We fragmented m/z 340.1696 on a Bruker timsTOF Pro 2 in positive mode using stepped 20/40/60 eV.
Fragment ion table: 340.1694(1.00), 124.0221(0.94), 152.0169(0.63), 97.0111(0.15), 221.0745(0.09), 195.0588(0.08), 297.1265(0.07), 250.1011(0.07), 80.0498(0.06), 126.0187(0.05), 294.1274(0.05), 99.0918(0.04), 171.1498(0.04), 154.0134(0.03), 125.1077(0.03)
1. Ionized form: [M+H]+
2. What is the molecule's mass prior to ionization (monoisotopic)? 339.1617
3. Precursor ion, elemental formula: C16H26N3O3S+
4. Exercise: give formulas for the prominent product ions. 297.1265 C14H21N2O3S+; 221.0745 C11H13N2OS+; 195.0588 C9H11N2OS+; 152.0169 C7H6NOS+; 124.0221 C6H6NS+
5. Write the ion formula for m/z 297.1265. C14H21N2O3S+
6. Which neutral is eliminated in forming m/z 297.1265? C2H5N
7. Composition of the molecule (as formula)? C16H25N3O3S
8. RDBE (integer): 6
9. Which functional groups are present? amide, alcohol, tertiary amine, piperazine, thiazole
10. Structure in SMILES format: C(=O)(c1cnc(C2CC2)s1)N1CCN(CC(O)COCC)CC1
